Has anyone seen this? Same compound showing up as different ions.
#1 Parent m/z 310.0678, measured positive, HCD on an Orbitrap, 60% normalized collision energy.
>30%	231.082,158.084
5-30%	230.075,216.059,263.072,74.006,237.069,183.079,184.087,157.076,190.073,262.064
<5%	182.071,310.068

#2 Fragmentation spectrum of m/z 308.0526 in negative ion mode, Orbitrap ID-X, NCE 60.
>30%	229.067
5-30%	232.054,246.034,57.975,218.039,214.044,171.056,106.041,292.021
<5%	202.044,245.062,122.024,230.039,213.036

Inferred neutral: 309.0605 from 310.0678 as [M+H]+; 309.0599 from 308.0526 as [M-H]-
Determine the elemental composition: C13H15N3O2S2. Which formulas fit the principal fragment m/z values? from the [M-H]- precursor, 246.034 C11H8N3O2S-, 232.054 C11H10N3OS-, 229.067 C12H11N3S-, 218.039 C10H8N3OS-, 214.044 C11H8N3S-. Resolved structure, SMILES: CSc1ncc(C)c(Nc2ccc(S(C)(=O)=O)cc2)n1. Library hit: N-(4-methanesulfonylphenyl)-5-methyl-2-(methylsulfanyl)pyrimidin-4-amine.
